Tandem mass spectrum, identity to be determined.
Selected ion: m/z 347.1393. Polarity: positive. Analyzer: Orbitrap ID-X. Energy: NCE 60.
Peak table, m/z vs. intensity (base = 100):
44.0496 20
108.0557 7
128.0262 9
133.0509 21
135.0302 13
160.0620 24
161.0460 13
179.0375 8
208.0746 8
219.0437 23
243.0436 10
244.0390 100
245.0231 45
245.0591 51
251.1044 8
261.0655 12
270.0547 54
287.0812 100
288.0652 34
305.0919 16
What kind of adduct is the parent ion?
[M+H]+
Neutral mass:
346.1309
Precursor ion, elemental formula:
C16H20ClN6O+
What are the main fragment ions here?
305.0919 C13H14ClN6O+; 288.0652 C13H11ClN5O+; 287.0812 C13H12ClN6+; 270.0547 C13H9ClN5+; 244.0390 C11H7ClN5+; 161.0460 C7H5N4O+; 160.0620 C7H6N5+; 44.0496 C2H6N+
Fragment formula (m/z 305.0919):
C13H14ClN6O+
What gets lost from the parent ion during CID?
C3H6 (propene) to 305.0919
Predicted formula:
C16H19ClN6O
Determine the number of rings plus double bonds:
10
Chemical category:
Organoheterocyclic compounds > Imidazopyrimidines > Purines and purine derivatives
Functional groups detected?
alcohol; aniline nitrogen; benzene ring; imidazole; pyrimidine; aryl chloride
Propose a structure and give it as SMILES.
CC(C)n1cnc2c(Nc3cccc(Cl)c3)nc(NCCO)nc21
